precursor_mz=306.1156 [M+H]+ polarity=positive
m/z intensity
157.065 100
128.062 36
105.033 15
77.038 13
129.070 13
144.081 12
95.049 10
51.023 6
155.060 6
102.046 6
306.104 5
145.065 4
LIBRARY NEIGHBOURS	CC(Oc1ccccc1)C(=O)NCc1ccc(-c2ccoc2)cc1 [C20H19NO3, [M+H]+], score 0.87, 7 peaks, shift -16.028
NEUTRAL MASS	305.1086
CANDIDATE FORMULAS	C14H21F2NS2 (-0.1 ppm), C16H19NO3S (-0.8 ppm), C11H20ClN5OS (+2.0 ppm), C10H20N5O2PS (+2.6 ppm), C13H17F2NO5 (+2.8 ppm); 20 CHNOPSFCl formulas within 5 ppm
FORMULA	C16H19NO3S
FRAGMENTS	157.065 C11H9O+; 145.065 C10H9O+; 144.081 C10H10N+; 129.070 C10H9+; 128.062 C10H8+; 77.038 C6H5+; 51.023 C4H3+
SMILES	CSCCC(NCc1ccc(-c2ccccc2)o1)C(=O)O
INSTRUMENT	Orbitrap ID-X, MSn scans merged into one pseudo-MS2
COLLISION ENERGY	stepped or merged NCE 20/30/40/60
